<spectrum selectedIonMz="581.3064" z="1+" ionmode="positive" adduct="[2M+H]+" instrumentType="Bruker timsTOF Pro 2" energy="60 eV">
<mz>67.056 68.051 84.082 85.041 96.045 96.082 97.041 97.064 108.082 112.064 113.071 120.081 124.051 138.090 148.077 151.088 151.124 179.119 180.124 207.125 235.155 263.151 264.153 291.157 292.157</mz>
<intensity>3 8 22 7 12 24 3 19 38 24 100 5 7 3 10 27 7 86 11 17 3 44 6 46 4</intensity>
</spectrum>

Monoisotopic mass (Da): 290.1491. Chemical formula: C13H18N6O2. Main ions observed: 291.157 C13H19N6O2+, 207.125 C10H15N4O+, 151.088 C8H11N2O+, 113.071 C5H9N2O+, 108.082 C7H10N+, 97.064 C6H9O+, 96.082 C6H10N+, 84.082 C5H10N+. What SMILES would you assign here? Cn1nncc1CC(=O)NC1CCCC1Oc1cn[nH]c1. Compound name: 2-(1-methyl-1H-1,2,3-triazol-5-yl)-N-[(1S,2R)-2-(1H-pyrazol-4-yloxy)cyclopentyl]acetamide.
